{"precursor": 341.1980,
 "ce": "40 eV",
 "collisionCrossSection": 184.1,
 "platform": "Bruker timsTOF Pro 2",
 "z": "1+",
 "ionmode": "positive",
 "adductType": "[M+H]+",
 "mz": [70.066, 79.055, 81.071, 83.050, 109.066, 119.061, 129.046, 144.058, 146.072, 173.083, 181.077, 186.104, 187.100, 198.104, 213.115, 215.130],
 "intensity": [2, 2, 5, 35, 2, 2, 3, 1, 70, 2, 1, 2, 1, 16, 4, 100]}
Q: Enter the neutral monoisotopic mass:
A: 340.1899
Q: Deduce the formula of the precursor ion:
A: C19H25N4O2+
Q: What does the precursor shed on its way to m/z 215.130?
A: C7H10O2
Q: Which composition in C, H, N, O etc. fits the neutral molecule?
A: C19H24N4O2
Q: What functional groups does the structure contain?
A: amide, aniline nitrogen, benzene ring, pyrrolidine
Q: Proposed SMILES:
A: C1CCN(c2nc3ccccc3nc2NC(=O)CCC2CCOC2)C1
Q: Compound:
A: 3-(oxolan-3-yl)-N-[3-(pyrrolidin-1-yl)quinoxalin-2-yl]propanamide
